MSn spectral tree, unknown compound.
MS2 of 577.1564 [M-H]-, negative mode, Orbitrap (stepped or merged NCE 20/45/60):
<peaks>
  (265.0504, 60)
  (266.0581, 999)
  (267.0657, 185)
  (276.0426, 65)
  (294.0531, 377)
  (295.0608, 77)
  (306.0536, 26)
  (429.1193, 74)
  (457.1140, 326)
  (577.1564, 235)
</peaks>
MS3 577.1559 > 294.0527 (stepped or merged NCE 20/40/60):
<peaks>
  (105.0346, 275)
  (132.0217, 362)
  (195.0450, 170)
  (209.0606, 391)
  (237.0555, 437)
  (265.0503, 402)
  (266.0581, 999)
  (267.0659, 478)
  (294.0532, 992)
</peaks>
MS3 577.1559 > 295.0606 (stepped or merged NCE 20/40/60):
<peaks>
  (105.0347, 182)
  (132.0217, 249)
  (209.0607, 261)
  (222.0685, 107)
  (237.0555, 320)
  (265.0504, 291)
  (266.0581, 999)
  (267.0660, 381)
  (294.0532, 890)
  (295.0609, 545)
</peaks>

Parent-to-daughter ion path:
C27H29O14- -(C10H19O9)-> C17H10O5-
C27H29O14- -(C10H18O9)-> C17H11O5-
- What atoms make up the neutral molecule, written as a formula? C27H30O14
- Elucidated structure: O=c1c(-c2ccc(OC3OC(CO)C(O)C(O)C3O)cc2)coc2c(C3OC(CO)C(O)C(O)C3O)c(O)ccc12
